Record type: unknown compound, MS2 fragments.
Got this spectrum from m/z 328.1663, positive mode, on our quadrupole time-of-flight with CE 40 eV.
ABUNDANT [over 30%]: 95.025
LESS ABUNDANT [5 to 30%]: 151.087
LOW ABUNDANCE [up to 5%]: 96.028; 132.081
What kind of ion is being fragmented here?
[M+H]+
State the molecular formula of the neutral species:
C18H21N3O3
Annotated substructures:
carboxylic acid; amide; benzene ring; pyrazole
What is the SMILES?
c12ccccc1CN(C(=O)c1cnn(C(C)(C)C)c1)C(C(=O)O)C2
